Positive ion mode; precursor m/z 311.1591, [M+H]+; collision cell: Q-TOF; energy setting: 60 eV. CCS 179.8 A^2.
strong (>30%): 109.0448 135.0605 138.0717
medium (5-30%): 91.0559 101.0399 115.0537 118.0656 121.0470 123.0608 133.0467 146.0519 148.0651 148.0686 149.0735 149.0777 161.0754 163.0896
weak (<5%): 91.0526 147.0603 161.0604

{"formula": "C16H23FN2OS", "smiles": "c1(F)ccc(C2CC(C)N(C(=O)C(N)CCSC)C2)cc1"}
